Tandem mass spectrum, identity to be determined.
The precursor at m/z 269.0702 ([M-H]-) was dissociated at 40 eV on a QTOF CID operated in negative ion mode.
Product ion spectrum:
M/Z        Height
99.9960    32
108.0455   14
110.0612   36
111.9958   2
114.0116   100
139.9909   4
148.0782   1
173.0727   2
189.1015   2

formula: C12H15ClN2O3
smiles: Cn1cc(Cl)cc1C(=O)N1CCCCC1C(=O)O
name: (2R)-1-(4-chloro-1-methyl-1H-pyrrole-2-carbonyl)piperidine-2-carboxylic acid
